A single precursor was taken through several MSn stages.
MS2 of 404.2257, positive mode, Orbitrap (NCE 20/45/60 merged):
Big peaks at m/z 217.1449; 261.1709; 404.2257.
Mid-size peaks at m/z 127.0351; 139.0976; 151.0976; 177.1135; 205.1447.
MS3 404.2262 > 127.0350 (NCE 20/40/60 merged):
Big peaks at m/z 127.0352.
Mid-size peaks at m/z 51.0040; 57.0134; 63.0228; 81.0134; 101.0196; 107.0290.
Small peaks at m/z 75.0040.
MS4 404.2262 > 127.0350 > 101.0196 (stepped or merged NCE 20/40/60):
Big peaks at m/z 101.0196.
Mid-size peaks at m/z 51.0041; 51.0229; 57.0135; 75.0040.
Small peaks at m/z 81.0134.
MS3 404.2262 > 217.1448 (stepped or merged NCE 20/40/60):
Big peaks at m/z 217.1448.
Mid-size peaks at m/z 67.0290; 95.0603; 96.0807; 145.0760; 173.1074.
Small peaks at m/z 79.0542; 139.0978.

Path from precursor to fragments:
C21H28F2N5O+ -(C14H23N5O)-> C7H5F2+ -(C2H2)-> C5H3F2+
C21H28F2N5O+ -(C9H11F2NO)-> C12H17N4+
1. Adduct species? [M+H]+
2. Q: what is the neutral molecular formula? C21H27F2N5O
3. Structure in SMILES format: CCNc1cc(N2CCCC(CCC(=O)NCc3cc(F)cc(F)c3)C2)ncn1
